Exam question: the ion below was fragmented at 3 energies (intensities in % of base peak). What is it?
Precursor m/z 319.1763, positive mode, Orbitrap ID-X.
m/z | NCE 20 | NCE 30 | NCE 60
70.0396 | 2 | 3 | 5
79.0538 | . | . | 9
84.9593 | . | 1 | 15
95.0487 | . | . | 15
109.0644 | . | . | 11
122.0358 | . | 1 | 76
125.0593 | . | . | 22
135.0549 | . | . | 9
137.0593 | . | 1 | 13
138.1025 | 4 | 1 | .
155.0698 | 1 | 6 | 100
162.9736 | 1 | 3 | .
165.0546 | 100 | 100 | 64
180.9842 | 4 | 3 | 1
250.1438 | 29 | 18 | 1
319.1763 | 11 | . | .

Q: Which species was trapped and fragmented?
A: [M+H]+
Q: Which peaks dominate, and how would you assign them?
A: 250.1438 C14H20NO3+, 165.0546 C9H9O3+, 137.0593 C8H9O2+, 125.0593 C7H9O2+, 109.0644 C7H9O+, 95.0487 C6H7O+
Q: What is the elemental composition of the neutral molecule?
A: C16H22N4O3
Q: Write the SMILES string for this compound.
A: COc1cc(OC)cc(C(=O)NC(Cn2nccn2)C(C)C)c1
